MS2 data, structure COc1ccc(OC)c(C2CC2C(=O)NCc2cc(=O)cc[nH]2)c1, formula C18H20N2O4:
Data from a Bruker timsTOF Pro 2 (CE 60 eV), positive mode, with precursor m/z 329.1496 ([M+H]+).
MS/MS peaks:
91.055: 100 / 121.065: 98 / 115.055: 52 / 131.050: 49 / 108.046: 48
147.045: 43 / 119.050: 38 / 146.073: 37
